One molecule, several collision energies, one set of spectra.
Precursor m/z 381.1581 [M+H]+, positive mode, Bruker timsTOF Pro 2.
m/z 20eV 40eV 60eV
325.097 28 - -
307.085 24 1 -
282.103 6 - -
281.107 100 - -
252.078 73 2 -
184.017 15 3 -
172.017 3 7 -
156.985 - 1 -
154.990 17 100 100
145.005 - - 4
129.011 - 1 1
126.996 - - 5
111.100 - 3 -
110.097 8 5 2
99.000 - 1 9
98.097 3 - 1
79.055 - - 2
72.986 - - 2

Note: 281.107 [C14H18ClN2O2+] is the top peak at low CE, replaced by 154.990 [C7H4ClO2+] once the energy is high.
Question: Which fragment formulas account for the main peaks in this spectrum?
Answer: 325.097 C15H18ClN2O4+, 307.085 C15H16ClN2O3+, 281.107 C14H18ClN2O2+, 252.078 C13H15ClNO2+, 184.017 C8H7ClNO2+, 154.990 C7H4ClO2+
Question: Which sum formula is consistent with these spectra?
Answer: C19H25ClN2O4
Question: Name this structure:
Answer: tert-butyl 1-(3-chloro-4-hydroxybenzoyl)-1,7-diazaspiro[3.5]nonane-7-carboxylate
Question: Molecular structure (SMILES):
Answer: CC(C)(C)OC(=O)N1CCC2(CC1)CCN2C(=O)c1ccc(O)c(Cl)c1
